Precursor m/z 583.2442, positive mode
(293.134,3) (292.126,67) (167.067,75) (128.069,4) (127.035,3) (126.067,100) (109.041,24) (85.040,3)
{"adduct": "[2M+H]+", "formula": "C15H15F2N3O", "precursor_ion": "C30H31F4N6O2+", "fragments": "167.067 C10H9F2+; 127.035 C7H5F2+", "smiles": "c1(F)cc(F)c2c(c1)C(NC(=O)c1cnn(C)c1)CCC2", "name": "N-[(1R)-5,7-difluoro-1,2,3,4-tetrahydronaphthalen-1-yl]-1-methyl-1H-pyrazole-4-carboxamide", "instrument": "Bruker timsTOF Pro 2", "collision_energy": "40 eV", "ccs": "235.1"}
